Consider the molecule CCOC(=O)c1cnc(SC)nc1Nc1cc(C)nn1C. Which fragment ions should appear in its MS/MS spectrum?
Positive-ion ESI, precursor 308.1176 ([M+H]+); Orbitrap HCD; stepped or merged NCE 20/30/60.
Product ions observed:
53.0018:6 138.0657:10 180.1024:5 214.0723:24 232.0829:8 262.0758:100 308.1184:26
